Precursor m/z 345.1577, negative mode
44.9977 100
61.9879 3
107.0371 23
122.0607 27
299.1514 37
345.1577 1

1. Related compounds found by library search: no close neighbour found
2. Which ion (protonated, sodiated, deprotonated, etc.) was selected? [M+HCOO]-
3. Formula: C16H20N4O2
4. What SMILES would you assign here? c1(OC)cccc(NC(=O)NC2CCCc3nn(C)cc32)c1
5. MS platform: Orbitrap ID-X
6. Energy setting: merged NCE 15/20/60
